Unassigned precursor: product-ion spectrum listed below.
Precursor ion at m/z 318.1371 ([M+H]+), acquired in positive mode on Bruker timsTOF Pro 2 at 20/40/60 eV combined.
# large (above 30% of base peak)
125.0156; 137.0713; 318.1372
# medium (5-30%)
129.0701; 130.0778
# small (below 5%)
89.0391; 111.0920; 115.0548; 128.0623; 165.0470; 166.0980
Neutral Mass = 317.1295
Fragments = 137.0713 C7H9N2O+; 130.0778 C10H10+; 125.0156 C7H6Cl+
Formula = C17H20ClN3O
Groups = amide; benzene ring; pyrazole; aryl chloride
Smiles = c1cccc(CC2CN(C(=O)c3c(C)nn(C)c3C)C2)c1Cl
Name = 4-{3-[(2-chlorophenyl)methyl]azetidine-1-carbonyl}-1,3,5-trimethyl-1H-pyrazole
